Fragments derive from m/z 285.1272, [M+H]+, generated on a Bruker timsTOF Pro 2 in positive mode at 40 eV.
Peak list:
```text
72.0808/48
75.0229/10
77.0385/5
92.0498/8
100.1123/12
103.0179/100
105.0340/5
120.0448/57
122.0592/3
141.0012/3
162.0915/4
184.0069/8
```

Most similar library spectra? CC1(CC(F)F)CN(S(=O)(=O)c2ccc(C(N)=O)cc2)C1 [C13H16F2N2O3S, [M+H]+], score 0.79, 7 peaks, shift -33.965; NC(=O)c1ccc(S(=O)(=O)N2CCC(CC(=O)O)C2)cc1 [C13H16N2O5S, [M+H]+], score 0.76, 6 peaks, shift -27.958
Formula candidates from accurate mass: C11H14F2N6O (+0.7 ppm), C13H20N2O3S (+1.6 ppm), C14H21O4P (+7.7 ppm), C15H18F2O3 (-8.7 ppm); 29 CHNOPSFCl formulas within 10 ppm
What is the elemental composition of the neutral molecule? C13H20N2O3S
Which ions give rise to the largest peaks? 120.0448 C7H6NO+, 103.0179 C7H3O+, 72.0808 C4H10N+
Structure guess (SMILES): C(C)CN(CCC)S(=O)(=O)c1ccc(C(N)=O)cc1
Q: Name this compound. 4-(dipropylsulfamoyl)benzamide
